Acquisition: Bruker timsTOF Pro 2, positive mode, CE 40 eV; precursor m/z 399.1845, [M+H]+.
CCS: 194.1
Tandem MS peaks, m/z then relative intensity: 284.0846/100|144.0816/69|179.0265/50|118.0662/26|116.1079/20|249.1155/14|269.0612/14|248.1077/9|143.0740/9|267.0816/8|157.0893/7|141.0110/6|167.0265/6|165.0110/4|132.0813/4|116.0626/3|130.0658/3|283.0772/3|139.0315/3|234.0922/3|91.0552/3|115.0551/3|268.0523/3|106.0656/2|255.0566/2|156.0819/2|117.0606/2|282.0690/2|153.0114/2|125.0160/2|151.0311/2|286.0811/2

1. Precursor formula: C23H28ClN2O2+
2. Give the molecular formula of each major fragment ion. 284.0846 C17H15ClNO+; 179.0265 C10H8ClO+; 144.0816 C10H10N+
3. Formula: C23H27ClN2O2
4. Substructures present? alcohol, tertiary amine, aniline nitrogen, benzene ring, piperidine, aryl chloride
5. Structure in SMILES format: OCC1CCN(Cc2ccccc2NCC2=Cc3cc(Cl)ccc3OC2)CC1
6. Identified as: {1-[(2-{[(6-chloro-2H-chromen-3-yl)methyl]amino}phenyl)methyl]piperidin-4-yl}methanol
